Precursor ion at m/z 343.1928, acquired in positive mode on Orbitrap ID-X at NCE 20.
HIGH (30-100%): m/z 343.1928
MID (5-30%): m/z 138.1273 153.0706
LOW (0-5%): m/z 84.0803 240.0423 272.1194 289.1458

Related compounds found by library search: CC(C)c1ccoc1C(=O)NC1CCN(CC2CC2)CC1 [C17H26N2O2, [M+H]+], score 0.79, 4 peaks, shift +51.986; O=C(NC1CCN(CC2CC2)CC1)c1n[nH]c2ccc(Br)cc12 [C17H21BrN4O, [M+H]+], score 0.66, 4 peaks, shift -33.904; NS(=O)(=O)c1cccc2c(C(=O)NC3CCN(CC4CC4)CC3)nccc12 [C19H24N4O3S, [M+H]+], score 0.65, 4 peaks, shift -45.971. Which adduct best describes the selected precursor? [M+H]+. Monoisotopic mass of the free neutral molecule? 342.1856. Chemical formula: C19H23FN4O. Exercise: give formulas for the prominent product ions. 289.1458 C15H18FN4O+, 138.1273 C9H16N+. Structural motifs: amide; tertiary amine; benzene ring; piperidine; pyrazole; aryl fluoride. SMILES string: O=C(NC1CCN(CC2CC2)CC1)c1ccn(-c2ccc(F)cc2)n1.
